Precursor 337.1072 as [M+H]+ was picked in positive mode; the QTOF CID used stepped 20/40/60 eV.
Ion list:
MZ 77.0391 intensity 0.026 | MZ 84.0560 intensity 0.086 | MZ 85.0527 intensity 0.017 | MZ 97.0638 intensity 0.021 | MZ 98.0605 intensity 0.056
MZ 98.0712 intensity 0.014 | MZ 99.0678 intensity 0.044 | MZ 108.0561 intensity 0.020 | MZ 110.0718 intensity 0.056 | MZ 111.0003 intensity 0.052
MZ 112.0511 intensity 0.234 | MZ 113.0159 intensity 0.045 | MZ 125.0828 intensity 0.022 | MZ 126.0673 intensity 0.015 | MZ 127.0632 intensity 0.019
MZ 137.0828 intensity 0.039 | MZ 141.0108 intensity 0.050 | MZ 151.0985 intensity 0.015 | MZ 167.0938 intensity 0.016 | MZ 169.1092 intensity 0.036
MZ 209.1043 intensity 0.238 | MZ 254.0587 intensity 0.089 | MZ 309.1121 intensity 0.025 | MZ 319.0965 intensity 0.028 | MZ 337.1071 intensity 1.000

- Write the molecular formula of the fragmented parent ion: C15H18ClN4O3+
- What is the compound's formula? C15H17ClN4O3
- Structure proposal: C1(c2nncn2C)CN(C(=O)COc2ccccc2Cl)CCO1
